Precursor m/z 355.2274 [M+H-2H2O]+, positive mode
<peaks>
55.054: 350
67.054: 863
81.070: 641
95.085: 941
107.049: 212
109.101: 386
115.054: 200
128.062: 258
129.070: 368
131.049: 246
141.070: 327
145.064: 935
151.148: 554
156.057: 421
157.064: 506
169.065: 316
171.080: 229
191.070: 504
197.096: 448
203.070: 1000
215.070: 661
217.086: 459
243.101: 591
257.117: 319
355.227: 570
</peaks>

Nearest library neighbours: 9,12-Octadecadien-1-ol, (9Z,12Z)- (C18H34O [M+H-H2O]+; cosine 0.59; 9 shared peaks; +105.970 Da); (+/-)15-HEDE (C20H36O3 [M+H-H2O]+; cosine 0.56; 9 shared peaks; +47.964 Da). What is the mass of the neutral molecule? 390.2406. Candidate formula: C23H34O5. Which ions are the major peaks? 203.070 C12H11O3+, 145.064 C10H9O+, 95.085 C7H11+. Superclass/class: Benzenoids > Benzene and substituted derivatives > Phenoxyacetic acid derivatives. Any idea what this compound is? Treprostinil. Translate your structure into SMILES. C12Cc3c(cccc3OCC(=O)O)CC1C(CCC(O)CCCCC)C(O)C2. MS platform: Orbitrap ID-X. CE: merged NCE 20/30/60.
